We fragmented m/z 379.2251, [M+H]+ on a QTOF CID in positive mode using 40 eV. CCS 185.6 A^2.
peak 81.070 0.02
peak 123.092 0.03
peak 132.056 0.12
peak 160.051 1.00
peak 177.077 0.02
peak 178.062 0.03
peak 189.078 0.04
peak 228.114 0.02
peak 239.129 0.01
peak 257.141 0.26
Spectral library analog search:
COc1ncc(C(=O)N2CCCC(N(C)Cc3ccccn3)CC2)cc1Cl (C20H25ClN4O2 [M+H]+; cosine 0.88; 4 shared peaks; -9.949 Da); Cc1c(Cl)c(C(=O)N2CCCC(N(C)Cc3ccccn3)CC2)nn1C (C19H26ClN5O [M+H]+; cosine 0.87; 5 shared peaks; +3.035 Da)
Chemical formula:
C21H26N6O
Which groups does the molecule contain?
amide, tertiary amine, pyridine, imidazole
Any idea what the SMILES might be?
C1CC(N(C)Cc2ccccn2)CCN(C(=O)c2ccnc3c2ncn3C)C1
